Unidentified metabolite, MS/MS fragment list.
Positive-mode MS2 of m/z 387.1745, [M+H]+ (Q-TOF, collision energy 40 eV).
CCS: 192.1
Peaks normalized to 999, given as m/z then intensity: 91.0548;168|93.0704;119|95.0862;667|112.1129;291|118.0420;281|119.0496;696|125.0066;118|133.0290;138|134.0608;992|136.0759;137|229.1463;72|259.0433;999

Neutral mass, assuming [M+H]+: 387.1745 - 1.0073 = 386.1672 Da.
formula_candidates=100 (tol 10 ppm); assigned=C21H26N2O3S; error=+2.1 ppm; rdbe=10
Can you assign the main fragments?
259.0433 C14H11O3S+, loss of C7H16N2
134.0608 C8H8NO+, loss of C13H19NO2S
119.0496 C8H7O+, loss of C13H20N2O2S
118.0420 C8H6O+, loss of C13H21N2O2S
112.1129 C7H14N+, loss of C14H13NO3S
95.0862 C7H11+, loss of C14H16N2O3S
91.0548 C7H7+, loss of C14H20N2O3S; benzyl/tropylium
Annotation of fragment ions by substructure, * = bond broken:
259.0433 *C(=O)c1cccc(CS(=O)(=O)c2ccccc2)c1
134.0608 *Cc1cccc(C(=O)N*)c1
119.0496 *Cc1cccc(C(*)=O)c1
118.0420 *Cc1cccc(C(*)=O)c1
Note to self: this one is NCC1CCC(NC(=O)c2cccc(CS(=O)(=O)c3ccccc3)c2)CC1, C21H26N2O3S.
